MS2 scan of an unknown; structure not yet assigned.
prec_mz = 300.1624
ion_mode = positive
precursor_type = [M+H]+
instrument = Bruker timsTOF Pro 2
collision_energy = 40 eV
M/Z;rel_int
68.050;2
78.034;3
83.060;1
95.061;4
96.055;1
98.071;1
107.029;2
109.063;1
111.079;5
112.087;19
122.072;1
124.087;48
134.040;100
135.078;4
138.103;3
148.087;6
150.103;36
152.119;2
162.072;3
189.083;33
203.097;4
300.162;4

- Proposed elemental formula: C16H18FN5
- functional_groups: secondary amine; nitrile; benzene ring; aryl fluoride
- Which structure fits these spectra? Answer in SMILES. CCc1nc2n(n1)CC(NCc1ccc(C#N)cc1F)CC2
